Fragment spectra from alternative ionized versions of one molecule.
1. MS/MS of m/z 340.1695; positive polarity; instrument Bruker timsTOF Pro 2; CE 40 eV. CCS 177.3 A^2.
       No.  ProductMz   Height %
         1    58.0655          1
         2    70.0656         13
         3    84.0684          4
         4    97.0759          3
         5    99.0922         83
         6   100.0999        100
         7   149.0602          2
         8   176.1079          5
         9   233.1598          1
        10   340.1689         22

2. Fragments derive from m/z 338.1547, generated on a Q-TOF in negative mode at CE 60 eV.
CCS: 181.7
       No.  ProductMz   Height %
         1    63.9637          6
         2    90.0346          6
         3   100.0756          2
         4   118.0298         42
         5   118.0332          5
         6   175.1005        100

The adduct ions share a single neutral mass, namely 339.1622 from 340.1695 as [M+H]+; 339.1620 from 338.1547 as [M-H]-.
- Write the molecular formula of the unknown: C16H25N3O3S
- Assigned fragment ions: from the [M+H]+ precursor, 176.1079 C11H14NO+, 100.0999 C5H12N2+, 99.0922 C5H11N2+, 84.0684 C4H8N2+, 70.0656 C4H8N+
- Top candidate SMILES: CN1CCN(S(=O)(=O)c2cccc(NC(=O)C(C)(C)C)c2)CC1
